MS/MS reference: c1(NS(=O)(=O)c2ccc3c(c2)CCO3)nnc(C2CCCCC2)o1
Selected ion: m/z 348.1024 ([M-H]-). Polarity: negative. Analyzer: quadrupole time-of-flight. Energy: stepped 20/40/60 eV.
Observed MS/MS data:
strong (>30%): 183.012 [C8H7O3S-] 223.018 348.103 [C16H18N3O4S-]
medium (5-30%): 119.051 [C8H7O-]
weak (<5%): 103.968 118.043 134.037 158.049 165.090
